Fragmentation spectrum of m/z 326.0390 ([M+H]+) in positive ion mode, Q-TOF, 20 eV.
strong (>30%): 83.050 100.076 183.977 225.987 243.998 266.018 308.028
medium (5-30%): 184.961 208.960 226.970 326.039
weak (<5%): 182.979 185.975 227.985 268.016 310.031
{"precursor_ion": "C14H17BrNO3+", "formula": "C14H16BrNO3", "smiles": "CC1CC1C(=O)NC(CC(=O)O)c1cccc(Br)c1", "name": "3-(3-bromophenyl)-3-[(2-methylcyclopropyl)formamido]propanoic acid"}
